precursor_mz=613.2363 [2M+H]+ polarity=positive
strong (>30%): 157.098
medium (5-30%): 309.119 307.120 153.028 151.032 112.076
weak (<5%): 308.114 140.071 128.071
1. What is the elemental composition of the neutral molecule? C16H19ClN2O2
2. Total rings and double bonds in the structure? 8
3. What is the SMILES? CC1(C(=O)NC2CCc3c(Cl)cccc32)CCC(=O)NC1
4. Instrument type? Bruker timsTOF Pro 2
5. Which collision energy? 40 eV
6. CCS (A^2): 239.1
